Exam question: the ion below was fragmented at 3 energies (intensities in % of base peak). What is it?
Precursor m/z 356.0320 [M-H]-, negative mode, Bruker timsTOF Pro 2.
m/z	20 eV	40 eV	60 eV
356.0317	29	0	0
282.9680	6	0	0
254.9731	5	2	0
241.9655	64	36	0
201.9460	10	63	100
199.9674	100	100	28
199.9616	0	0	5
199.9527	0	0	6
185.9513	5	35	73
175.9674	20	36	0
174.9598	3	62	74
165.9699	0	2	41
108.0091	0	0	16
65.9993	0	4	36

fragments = 201.9460 C7H2Cl2NO2-; 185.9513 C7H2Cl2NO-; 175.9674 C6H4Cl2NO-; 165.9699 C7HClNO2-
formula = C13H13Cl2N5O3
smiles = CN(C)C(=O)Cn1cc(C(=O)Nc2cc(Cl)cc(Cl)c2O)nn1
